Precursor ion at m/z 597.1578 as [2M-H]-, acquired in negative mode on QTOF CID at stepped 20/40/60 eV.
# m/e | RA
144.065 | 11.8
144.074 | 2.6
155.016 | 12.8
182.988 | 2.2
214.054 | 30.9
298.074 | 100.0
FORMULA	C13H17NO5S
PRECURSOR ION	C26H33N2O10S2-
NAME	2-(4-phenylmethanesulfonylmorpholin-2-yl)acetic acid
SMILES	O=C(O)CC1CN(S(=O)(=O)Cc2ccccc2)CCO1
